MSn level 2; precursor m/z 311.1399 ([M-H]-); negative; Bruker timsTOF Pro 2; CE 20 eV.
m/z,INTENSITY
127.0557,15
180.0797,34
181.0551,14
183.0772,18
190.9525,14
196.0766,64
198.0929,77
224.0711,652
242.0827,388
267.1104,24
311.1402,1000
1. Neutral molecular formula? C18H20N2O3
2. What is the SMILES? CC(NC(=O)c1cccc2ccccc12)C(=O)N1CCOCC1
